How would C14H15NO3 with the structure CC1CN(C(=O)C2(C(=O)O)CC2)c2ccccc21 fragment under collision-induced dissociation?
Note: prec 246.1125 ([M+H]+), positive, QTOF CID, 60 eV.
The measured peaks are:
[(115.0548, 100) [C9H7+] (117.0578, 91) [C8H7N+] (106.0654, 61) [C7H8N+] (140.0501, 33) [C10H6N+] (116.0501, 28) [C8H6N+] (119.0735, 25) [C8H9N+] (91.0551, 22) [C7H7+]]
